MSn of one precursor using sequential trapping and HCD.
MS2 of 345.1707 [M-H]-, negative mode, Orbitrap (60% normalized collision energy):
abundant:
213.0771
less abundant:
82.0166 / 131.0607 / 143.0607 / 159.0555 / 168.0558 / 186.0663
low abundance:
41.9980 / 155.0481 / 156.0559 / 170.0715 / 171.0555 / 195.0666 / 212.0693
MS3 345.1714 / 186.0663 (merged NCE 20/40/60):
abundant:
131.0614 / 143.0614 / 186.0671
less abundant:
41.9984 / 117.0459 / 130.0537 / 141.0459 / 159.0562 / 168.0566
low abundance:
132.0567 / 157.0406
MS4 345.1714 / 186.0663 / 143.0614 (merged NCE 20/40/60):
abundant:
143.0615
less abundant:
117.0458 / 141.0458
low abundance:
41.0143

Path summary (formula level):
C21H21N4O-, minus C11H13N gives C10H8N3O-, minus CHNO gives C9H7N2-
- Elemental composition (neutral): C21H22N4O
- What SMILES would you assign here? CC(CCc1ccccc1)N1CC(O)=C(c2nc3ccccc3[nH]2)C1=N
